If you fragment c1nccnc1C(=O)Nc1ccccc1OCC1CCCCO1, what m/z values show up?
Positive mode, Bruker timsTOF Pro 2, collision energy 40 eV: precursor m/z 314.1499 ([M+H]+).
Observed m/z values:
198.0670 [100]; 81.0705 [77]; 79.0549 [40]; 99.0808 [15]; 77.0397 [13]; 79.0296 [6]; 210.0670 [5]; 107.0243 [3]
